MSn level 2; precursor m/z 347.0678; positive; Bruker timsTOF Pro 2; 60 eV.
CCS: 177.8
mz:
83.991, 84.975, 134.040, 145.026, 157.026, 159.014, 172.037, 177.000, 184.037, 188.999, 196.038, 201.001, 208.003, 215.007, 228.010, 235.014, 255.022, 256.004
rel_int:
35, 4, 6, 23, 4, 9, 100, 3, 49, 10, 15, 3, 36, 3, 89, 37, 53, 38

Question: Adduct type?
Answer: [M+H]+
Question: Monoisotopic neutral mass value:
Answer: 346.0599
Question: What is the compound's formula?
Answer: C14H13F3N2O3S
Question: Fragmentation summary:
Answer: 256.004 C11H5F3NOS+; 235.014 C11H5F2N2S+; 145.026 C7H4F3+; 83.991 C3H2NS+
Question: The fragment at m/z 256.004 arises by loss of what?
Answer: C3H9NO2
Question: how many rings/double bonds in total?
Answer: 8
Question: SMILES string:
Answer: O=C(NC(CO)CO)c1csc(-c2cccc(C(F)(F)F)c2)n1
Question: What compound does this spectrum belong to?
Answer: N-(1,3-dihydroxypropan-2-yl)-2-[3-(trifluoromethyl)phenyl]-1,3-thiazole-4-carboxamide
